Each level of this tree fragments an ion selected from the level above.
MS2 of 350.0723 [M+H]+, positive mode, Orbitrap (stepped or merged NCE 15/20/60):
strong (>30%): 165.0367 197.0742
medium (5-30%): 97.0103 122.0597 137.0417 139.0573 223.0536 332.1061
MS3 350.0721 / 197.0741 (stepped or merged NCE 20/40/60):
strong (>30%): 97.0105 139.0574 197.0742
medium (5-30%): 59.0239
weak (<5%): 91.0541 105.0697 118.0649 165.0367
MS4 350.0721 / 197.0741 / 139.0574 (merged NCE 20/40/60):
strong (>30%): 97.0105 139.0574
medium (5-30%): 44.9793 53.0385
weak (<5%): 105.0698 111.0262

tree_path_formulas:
C16H17ClN3O2S+, minus C7H4ClNO gives C9H13N2OS+, minus CH2N2O gives C8H11S+
Which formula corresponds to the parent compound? C16H16ClN3O2S. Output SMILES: C1CCCc2scc(C(=O)NNC(=O)Nc3cccc(Cl)c3)c21.
